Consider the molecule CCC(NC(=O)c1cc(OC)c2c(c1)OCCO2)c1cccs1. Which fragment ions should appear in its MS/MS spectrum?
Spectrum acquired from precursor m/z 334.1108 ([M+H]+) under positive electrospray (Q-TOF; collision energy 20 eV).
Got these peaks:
0-5%:
127.0391
5-30%:
97.0108 [C5H5S+],167.0707 [C9H11O3+],193.0501 [C10H9O4+]
30-100%:
125.0423 [C7H9S+],210.0766 [C10H12NO4+]
CCS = 179.0
